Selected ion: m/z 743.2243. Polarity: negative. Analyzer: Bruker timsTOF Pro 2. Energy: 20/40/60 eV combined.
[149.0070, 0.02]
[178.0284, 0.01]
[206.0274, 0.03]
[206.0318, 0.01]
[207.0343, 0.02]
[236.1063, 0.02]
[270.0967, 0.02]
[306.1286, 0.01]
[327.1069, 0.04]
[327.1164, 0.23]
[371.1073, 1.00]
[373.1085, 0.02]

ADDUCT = [2M-H]-
FORMULA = C19H20N2O4S
SMILES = CN(Cc1ccc(C(=O)O)cc1)C(=O)C1CC(=O)N(C)C1c1cccs1
